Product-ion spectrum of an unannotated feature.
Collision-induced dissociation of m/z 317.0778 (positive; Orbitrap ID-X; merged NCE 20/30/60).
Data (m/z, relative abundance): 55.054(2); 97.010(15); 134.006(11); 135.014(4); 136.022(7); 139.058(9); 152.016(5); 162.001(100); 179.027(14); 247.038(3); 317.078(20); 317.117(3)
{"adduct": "[M+H]+", "fragments": "179.027 C8H7N2OS+; 162.001 C8H4NOS+; 139.058 C8H11S+; 136.022 C7H6NS+; 134.006 C7H4NS+", "formula": "C16H16N2OS2", "rdbe": "10", "smiles": "CC(C)(CNC(=O)c1ccc2ncsc2c1)c1ccsc1"}
